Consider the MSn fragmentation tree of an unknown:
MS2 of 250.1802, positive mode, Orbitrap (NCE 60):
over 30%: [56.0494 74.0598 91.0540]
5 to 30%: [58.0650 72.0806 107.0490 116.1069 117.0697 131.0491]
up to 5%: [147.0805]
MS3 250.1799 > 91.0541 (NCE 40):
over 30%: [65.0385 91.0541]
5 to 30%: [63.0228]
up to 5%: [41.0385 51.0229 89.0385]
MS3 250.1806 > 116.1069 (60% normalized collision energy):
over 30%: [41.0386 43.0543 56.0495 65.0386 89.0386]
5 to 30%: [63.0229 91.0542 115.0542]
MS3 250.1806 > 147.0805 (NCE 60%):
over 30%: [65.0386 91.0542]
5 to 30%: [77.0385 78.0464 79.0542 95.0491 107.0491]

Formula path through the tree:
C15H24NO2+ -(C8H17NO2)-> C7H7+
C15H24NO2+ -(C9H10O)-> C6H14NO+
C15H24NO2+ -(C5H13NO)-> C10H11O+
1. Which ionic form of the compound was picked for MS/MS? [M+H]+
2. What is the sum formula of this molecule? C15H23NO2
3. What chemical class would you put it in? Phenol ethers
4. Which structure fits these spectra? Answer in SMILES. C=CCc1ccccc1OCC(O)CNC(C)C
5. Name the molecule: Alprenolol
